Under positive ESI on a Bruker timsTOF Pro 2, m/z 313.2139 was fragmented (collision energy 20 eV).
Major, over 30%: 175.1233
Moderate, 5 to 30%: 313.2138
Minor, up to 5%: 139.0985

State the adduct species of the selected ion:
[M+H]+
Based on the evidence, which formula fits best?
C17H24N6
Fragment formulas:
175.1233 C11H15N2+
Which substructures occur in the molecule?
pyridine, pyrrolidine, pyrimidine
Annotation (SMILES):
Cc1ccc(CNc2ccnc(N(C)C)n2)c(N2CCCC2)n1
